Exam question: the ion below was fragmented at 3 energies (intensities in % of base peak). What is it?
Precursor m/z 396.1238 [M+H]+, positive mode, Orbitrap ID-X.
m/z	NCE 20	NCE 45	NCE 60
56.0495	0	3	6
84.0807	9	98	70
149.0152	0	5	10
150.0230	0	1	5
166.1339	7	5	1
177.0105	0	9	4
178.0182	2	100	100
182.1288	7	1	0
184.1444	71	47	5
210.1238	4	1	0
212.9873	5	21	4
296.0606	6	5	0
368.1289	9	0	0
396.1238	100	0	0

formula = C19H23Cl2N3O2
smiles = O=C(C1CC1c1ccc(Cl)cc1Cl)N1CCCC(N2CCNCC2=O)C1
